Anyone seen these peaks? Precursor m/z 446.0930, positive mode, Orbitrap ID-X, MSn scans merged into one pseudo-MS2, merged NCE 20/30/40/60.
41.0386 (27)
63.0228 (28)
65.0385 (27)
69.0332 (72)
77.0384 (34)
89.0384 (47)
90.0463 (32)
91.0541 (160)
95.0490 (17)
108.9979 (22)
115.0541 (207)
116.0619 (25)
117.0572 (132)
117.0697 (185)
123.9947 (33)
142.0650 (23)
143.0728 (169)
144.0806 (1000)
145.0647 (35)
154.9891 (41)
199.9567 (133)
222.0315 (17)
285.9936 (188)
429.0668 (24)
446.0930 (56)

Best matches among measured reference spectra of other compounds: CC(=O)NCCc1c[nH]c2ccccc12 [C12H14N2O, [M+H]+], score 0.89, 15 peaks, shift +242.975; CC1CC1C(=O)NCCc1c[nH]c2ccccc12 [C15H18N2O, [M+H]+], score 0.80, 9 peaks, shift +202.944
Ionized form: [M+H]+
Neutral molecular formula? C21H20ClN3O4S
Major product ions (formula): 285.9936 C11H9ClNO4S+, 199.9567 C7H3ClNO2S+, 144.0806 C10H10N+, 143.0728 C10H9N+, 115.0541 C9H7+
Moieties: amide; lactam; sulfonamide; benzene ring; indole; aryl chloride
Output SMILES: CC1CS(=O)(=O)N(c2ccc(C(=O)NCCc3c[nH]c4ccccc34)c(Cl)c2)C1=O
